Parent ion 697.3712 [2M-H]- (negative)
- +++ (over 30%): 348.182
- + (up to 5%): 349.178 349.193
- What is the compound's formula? C19H27NO5
- Which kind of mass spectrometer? Bruker timsTOF Pro 2
- CE: 20 eV
